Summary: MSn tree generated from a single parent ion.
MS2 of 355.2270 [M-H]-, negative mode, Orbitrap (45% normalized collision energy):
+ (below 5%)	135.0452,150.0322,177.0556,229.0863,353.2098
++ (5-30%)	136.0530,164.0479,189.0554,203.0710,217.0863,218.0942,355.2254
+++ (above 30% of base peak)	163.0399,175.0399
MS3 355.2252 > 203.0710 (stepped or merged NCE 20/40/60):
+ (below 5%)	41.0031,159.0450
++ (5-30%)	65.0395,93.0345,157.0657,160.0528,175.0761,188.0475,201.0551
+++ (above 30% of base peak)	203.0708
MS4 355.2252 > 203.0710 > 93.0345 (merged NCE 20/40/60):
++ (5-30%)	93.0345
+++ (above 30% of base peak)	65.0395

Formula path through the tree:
C23H31O3- -(C11H20)-> C12H11O3- -(C6H6O2)-> C6H5O-
FORMULA: C23H32O3
SMILES: CC(C)=CCCC(C)=CCCC(C)=CCc1c(O)cc(C)c(C=O)c1O
NAME: Ilicicolin B
